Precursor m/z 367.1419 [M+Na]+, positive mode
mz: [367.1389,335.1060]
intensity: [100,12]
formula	C22H20N2O2
groups	amide, benzene ring
smiles	c1cccc(CC(=O)Nc2cccc(NC(=O)c3ccccc3C)c2)c1
instrument	Orbitrap ID-X
collision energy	merged NCE 20/45/60
